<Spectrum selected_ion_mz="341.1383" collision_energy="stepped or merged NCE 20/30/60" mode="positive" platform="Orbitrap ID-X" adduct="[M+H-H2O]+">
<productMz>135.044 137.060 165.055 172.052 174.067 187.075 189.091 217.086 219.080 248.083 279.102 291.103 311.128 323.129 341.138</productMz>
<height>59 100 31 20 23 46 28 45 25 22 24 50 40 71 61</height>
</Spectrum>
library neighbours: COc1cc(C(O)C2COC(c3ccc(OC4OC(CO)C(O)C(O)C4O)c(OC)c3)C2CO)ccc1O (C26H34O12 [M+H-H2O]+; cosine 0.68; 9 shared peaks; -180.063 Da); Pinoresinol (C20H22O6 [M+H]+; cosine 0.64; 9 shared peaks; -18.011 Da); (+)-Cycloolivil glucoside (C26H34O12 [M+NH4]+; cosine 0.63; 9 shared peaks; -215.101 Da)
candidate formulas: C20H22O6 (-0.1 ppm), C13H22N6O4S (-2.1 ppm), C14H28Cl2N2O4 (-2.9 ppm), C19H17F3N4 (+3.0 ppm), C14H31O4PS2 (+4.0 ppm); 41 CHNOPSFCl formulas within 5 ppm
formula: C20H22O6
neutral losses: H2O (water) to 323.129
class: Lipids and lipid-like molecules > Fatty Acyls > Fatty acid esters
name: Deoxypumilin
smiles: C=C1C(=O)OC2C3C(C)=CC(=O)C3=C(C)C(OC(=O)C(C)=CC)C(O)C12
reported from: Blainvillea acmella
